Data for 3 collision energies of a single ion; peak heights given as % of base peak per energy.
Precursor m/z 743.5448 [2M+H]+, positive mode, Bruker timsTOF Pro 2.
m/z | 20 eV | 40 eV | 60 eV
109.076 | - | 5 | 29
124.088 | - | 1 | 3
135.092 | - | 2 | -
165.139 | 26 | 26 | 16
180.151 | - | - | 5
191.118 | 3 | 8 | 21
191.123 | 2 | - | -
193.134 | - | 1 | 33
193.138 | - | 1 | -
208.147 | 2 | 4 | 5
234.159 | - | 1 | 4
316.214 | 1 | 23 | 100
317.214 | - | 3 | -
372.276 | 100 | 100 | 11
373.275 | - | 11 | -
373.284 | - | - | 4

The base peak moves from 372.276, C21H34N5O+, at the lowest energy to 316.214, C17H26N5O+, at the highest.
Fragments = 372.276 C21H34N5O+; 316.214 C17H26N5O+; 193.134 C11H17N2O+; 191.118 C11H15N2O+; 165.139 C10H17N2+; 109.076 C6H9N2+
Formula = C21H33N5O
Smiles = Cc1c(C(C)NCc2ccc(N3CCOC(C)C3)nc2)cnn1C(C)(C)C
